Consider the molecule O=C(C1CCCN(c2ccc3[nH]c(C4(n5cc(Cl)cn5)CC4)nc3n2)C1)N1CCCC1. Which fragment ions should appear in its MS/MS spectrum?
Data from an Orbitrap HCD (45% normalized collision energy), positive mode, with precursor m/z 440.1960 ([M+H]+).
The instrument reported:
**s [over 30%]** 239.1294	267.1243	341.1277	369.1224
**m [5 to 30%]** 166.1228	211.0982	240.1371	301.0969
**w [up to 5%]** 72.0807	185.0822	199.0980	229.1087	287.0811	338.1980
